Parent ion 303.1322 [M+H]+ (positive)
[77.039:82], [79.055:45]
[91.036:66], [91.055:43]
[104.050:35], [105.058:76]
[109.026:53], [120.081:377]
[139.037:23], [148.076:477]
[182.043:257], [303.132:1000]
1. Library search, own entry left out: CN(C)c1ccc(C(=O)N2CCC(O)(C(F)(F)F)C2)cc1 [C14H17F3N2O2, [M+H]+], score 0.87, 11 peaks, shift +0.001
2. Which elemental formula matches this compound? C14H17F3N2O2
3. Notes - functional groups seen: amide; alcohol; aniline nitrogen; benzene ring; pyrrolidine; trifluoromethyl
4. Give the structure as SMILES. FC(F)(F)C1(O)CCN(C(=O)c2cccc(N(C)C)c2)C1
5. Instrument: Bruker timsTOF Pro 2
6. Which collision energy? stepped 20/40/60 eV
7. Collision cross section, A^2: 166.0
